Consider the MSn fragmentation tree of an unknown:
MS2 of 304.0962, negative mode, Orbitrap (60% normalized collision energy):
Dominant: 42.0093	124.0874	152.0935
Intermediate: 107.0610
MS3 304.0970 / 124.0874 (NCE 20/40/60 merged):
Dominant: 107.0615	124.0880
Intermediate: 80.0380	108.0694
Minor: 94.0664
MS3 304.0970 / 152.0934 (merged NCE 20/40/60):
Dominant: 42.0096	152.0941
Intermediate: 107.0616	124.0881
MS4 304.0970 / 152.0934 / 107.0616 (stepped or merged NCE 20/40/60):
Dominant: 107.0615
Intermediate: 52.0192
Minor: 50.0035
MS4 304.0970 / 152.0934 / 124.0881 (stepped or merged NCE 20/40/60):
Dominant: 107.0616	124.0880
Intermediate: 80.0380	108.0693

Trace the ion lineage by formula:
C14H15ClN5O-, minus C8H5ClN2O gives C6H10N3-
C14H15ClN5O-, minus C8H5ClO gives C6H10N5-, minus H3N3 gives C6H7N2-
C14H15ClN5O-, minus C8H5ClO gives C6H10N5-, minus N2 gives C6H10N3-
Adduct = [M-H]-
Formula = C14H16ClN5O
Smiles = C1CCN(C(=O)Cc2cccc(Cl)c2)CC1c1nn[nH]n1
